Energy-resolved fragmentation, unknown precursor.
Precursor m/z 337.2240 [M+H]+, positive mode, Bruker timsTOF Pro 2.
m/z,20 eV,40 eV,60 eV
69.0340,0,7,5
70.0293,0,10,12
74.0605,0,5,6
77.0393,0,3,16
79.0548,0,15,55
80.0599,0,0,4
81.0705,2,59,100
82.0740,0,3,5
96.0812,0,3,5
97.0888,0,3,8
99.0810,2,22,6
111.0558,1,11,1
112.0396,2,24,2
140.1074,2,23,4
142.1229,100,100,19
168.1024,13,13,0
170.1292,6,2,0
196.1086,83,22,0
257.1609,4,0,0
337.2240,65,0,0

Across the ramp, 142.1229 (C8H16NO+) is the base peak at the low end and 81.0705 (C6H9+) at the high end.
Assigned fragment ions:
196.1086 C9H14N3O2+, 168.1024 C9H14NO2+, 142.1229 C8H16NO+, 140.1074 C8H14NO+, 112.0396 C5H6NO2+, 111.0558 C5H7N2O+, 99.0810 C6H11O+, 81.0705 C6H9+
Which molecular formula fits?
C17H28N4O3
Assigned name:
N-{3-[3-(propan-2-yl)-1,2,4-oxadiazol-5-yl]propyl}-6-oxa-9-azaspiro[4.5]decane-9-carboxamide
Structure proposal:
C(CCNC(=O)N1CCOC2(CCCC2)C1)c1nc(C(C)C)no1
